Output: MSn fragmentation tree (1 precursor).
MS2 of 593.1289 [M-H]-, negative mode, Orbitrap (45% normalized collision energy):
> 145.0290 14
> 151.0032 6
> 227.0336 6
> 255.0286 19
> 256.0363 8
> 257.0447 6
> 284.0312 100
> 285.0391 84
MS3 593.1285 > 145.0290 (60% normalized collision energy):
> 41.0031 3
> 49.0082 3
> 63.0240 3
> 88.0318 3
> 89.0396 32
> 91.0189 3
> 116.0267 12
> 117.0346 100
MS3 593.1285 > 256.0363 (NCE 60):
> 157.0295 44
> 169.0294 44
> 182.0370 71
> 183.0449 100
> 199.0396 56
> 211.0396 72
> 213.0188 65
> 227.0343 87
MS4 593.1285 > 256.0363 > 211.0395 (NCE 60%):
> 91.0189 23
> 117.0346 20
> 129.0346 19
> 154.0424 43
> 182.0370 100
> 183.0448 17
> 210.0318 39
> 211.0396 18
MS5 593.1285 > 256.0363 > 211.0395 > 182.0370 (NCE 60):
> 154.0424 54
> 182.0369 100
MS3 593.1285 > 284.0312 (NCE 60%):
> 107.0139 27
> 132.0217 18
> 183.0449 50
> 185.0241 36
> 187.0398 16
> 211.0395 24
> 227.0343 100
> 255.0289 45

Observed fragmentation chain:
C30H25O13- -(C21H20O11)-> C9H5O2-
C30H25O13- -(C16H17O8)-> C14H8O5- -(CHO2)-> C13H7O3- -(CHO)-> C12H6O2-
C30H25O13- -(C15H17O7)-> C15H8O6-
Deduce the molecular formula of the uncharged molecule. C30H26O13. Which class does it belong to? Flavonoid glycosides. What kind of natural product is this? Shikimates and Phenylpropanoids / Flavonoids. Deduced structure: O=C(C=Cc1ccc(O)cc1)OCC1OC(Oc2c(-c3ccc(O)cc3)oc3cc(O)cc(O)c3c2=O)C(O)C(O)C1O. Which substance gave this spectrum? Tiliroside.
